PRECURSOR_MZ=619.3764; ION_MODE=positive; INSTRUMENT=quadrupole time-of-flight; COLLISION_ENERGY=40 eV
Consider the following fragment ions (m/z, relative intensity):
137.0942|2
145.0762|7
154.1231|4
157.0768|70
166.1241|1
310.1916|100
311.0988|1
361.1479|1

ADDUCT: [2M+H]+
FORMULA: C19H23N3O
FRAGMENTS: 310.1916 C19H24N3O+, 157.0768 C10H9N2+, 154.1231 C9H16NO+, 145.0762 C9H9N2+
SMILES: O=C(NCc1ccc(-c2c[nH]cn2)cc1)C1CCC2(CC1)CC2
